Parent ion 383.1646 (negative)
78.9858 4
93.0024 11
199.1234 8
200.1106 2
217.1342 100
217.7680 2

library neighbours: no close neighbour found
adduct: [M+HCOO]-
candidate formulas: C17H26N2O3S (0.0 ppm), C12H27ClN6OS (+2.5 ppm), C14H28Cl2N4O (+7.0 ppm), C17H26F4S (-8.1 ppm); 43 CHNOPSFCl formulas within 10 ppm
formula: C17H26N2O3S
precursor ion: C18H27N2O5S-
fragments: 217.1342 C13H17N2O-; 199.1234 C13H15N2-; 93.0024 C2H5O2S-; 78.9858 CH3O2S-
rdbe: 6
smiles: CCS(=O)(=O)CCNC(=O)NC(C)c1ccc2c(c1)CCCC2
instrument: Bruker timsTOF Pro 2
collision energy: 40 eV
ccs: 193.7
